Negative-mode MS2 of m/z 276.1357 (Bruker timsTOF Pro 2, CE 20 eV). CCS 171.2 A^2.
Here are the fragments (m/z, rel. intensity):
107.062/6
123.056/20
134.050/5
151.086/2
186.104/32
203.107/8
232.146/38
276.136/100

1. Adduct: [M-H]-
2. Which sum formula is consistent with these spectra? C14H19N3O3
3. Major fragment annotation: 232.146 C13H18N3O-, 186.104 C11H12N3-, 134.050 C7H6N2O-, 123.056 C6H7N2O-, 107.062 C6H7N2-
4. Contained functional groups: carboxylic acid, tertiary amine, pyrimidine
5. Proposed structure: CCOc1ncnc2c1CN(C(C(=O)O)C1CC1)CC2
